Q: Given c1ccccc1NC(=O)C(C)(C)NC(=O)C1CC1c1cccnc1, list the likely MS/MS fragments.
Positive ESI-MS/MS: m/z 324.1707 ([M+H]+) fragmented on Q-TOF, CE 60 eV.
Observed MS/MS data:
Major (over 30%): 91.054 [C7H7+] / 117.058 [C8H7N+] / 118.065 [C8H8N+]. Moderate (5 to 30%): 128.050 [C9H6N+] / 146.061 [C9H8NO+]. Minor (up to 5%): 134.097 [C9H12N+].
